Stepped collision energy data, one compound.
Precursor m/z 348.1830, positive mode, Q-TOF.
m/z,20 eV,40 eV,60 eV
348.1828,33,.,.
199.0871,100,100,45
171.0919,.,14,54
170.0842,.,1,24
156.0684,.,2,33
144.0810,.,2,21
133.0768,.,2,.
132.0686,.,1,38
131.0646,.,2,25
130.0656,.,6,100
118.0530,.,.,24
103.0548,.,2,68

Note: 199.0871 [C12H11N2O+] is the top peak at low CE, replaced by 130.0656 [C9H8N+] once the energy is high.
- Which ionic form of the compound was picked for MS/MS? [M+H]+
- For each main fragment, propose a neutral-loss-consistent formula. 199.0871 C12H11N2O+; 171.0919 C11H11N2+; 170.0842 C11H10N2+; 156.0684 C10H8N2+; 144.0810 C10H10N+; 132.0686 C8H8N2+; 130.0656 C9H8N+; 118.0530 C7H6N2+
- what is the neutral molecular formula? C20H21N5O
- Inferred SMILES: C1C(c2cnccn2)CCN1C(=O)c1ccc(-n2nc(C)cc2C)cc1
- Name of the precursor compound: 2-{1-[4-(3,5-dimethyl-1H-pyrazol-1-yl)benzoyl]pyrrolidin-3-yl}pyrazine
